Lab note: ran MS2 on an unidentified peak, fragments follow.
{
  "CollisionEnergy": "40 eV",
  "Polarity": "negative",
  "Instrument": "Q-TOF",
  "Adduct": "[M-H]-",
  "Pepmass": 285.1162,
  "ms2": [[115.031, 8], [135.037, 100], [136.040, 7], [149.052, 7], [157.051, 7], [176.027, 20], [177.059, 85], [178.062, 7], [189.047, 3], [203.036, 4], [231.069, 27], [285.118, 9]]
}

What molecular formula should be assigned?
C15H15FN4O
Report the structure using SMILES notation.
O=C(Nc1ccc(-n2cncn2)c(F)c1)C1CC=CCC1
What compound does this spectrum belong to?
N-[3-fluoro-4-(1H-1,2,4-triazol-1-yl)phenyl]cyclohex-3-ene-1-carboxamide
